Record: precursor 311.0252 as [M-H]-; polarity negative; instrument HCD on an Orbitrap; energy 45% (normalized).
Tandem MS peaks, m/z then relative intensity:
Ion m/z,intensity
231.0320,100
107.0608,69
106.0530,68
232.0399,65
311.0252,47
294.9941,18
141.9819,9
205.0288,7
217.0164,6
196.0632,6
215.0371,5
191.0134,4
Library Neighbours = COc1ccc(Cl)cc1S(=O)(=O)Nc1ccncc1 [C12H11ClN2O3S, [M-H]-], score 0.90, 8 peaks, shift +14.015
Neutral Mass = 312.0335
Formula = C13H13ClN2O3S
Fragments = 294.9941 C12H8ClN2O3S-; 107.0608 C6H7N2-; 106.0530 C6H6N2-
Rdbe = 8
Smiles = COc1ccc(Cl)cc1S(=O)(=O)Nc1ccnc(C)c1
Name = 5-chloro-2-methoxy-N-(2-methylpyridin-4-yl)benzene-1-sulfonamide
